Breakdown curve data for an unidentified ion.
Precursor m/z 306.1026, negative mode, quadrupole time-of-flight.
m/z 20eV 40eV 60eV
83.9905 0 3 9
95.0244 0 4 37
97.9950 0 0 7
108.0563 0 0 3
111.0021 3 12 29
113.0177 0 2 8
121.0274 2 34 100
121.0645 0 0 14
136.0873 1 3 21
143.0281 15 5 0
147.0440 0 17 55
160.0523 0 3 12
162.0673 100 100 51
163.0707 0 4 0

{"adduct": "[M-H]-", "fragments": "162.0673 C8H8N3O-, 160.0523 C8H6N3O-, 143.0281 C5H7N2OS-, 136.0873 C7H10N3-, 111.0021 C4H3N2S-, 95.0244 C4H3N2O-", "formula": "C13H17N5O2S", "smiles": "COCc1csc(NC(=O)Nc2cc(C3CC3C)n[nH]2)n1"}
